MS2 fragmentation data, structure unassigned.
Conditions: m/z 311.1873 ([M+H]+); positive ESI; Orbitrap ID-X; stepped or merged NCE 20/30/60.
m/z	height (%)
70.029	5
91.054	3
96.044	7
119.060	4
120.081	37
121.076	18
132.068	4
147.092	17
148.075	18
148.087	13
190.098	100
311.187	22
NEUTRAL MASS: 310.1794
PRECURSOR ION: C18H23N4O+
FRAGMENTS: 190.098 C10H12N3O+, 148.075 C9H10NO+, 147.092 C9H11N2+, 121.076 C7H9N2+, 120.081 C8H10N+
FORMULA: C18H22N4O
RDBE: 10
GROUPS: aniline nitrogen, urea, benzene ring, pyridine, piperazine
SMILES: Cc1ccc(N(C)C(=O)N2CCN(c3ccccn3)CC2)cc1
